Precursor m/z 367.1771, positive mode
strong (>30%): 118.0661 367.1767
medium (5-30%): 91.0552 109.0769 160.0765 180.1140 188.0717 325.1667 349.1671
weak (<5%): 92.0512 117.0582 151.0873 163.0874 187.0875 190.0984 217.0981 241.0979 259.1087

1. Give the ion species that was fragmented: [M+H]+
2. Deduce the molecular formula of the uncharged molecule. C20H22N4O3
3. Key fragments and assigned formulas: 325.1667 C18H21N4O2+, 188.0717 C11H10NO2+, 180.1140 C9H14N3O+, 160.0765 C10H10NO+, 118.0661 C8H8N+
4. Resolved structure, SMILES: CC(=O)N1c2ccccc2CC1C(=O)NCCC(=O)NCc1cccnc1
5. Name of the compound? 3-{[(2S)-1-acetyl-2,3-dihydro-1H-indol-2-yl]formamido}-N-[(pyridin-3-yl)methyl]propanamide
6. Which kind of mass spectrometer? Bruker timsTOF Pro 2
7. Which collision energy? 20/40/60 eV combined
8. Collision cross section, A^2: 181.4
